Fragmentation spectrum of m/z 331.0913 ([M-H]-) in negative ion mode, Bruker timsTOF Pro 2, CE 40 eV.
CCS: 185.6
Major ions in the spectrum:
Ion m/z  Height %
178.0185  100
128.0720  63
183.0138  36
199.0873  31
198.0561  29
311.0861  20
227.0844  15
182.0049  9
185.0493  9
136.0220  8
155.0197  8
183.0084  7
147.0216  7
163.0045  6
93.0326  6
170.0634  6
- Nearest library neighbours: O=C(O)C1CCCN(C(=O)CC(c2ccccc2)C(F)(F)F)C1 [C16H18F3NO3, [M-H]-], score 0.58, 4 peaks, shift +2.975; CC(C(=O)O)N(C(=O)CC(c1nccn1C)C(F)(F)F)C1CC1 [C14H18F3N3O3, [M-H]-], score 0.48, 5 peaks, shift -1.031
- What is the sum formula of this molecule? C14H15F3N2O4
- Peak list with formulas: 183.0138 C8H3F2NO2-, 178.0185 C8H3FN2O2-, 128.0720 C6H10NO2-
- Write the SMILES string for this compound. O=C(O)C1CCN(C(=O)c2ncccc2OCC(F)(F)F)CC1
